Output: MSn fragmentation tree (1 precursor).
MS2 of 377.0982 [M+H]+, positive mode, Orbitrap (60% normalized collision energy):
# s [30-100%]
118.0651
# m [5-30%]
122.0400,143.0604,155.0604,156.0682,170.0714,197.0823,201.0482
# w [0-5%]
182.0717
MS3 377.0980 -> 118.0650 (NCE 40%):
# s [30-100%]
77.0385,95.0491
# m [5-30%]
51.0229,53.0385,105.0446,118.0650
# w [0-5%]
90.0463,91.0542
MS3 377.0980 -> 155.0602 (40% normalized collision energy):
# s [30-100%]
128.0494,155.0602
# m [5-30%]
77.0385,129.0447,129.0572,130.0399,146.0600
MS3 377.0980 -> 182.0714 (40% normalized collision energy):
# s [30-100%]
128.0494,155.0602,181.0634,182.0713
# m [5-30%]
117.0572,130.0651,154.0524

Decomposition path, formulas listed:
C19H14FN6S+ -(C9H7FN4S)-> C10H7N2+
FORMULA: C19H13FN6S
SMILES: Cc1c(-c2nn3c(-c4cccc(F)c4)nnc3s2)cnn1-c1ccccc1
